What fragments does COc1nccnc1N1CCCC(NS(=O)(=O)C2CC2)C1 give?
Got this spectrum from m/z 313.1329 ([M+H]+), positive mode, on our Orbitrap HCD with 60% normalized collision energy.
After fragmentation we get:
# tall (above 30% of base peak)
192.113 [C10H14N3O+]	164.082 [C8H10N3O+]	138.066 [C6H8N3O+]
# medium (5-30%)
150.066 [C7H8N3O+]	136.087 [C7H10N3+]	127.050	126.066 [C5H8N3O+]	111.055 [C5H7N2O+]	108.055 [C5H6N3+]	97.039 [C4H5N2O+]	95.060 [C5H7N2+]	83.060 [C4H7N2+]	80.049 [C5H6N+]	67.054 [C5H7+]
# short (below 5%)
136.050 [C6H6N3O+]	123.055 [C6H7N2O+]
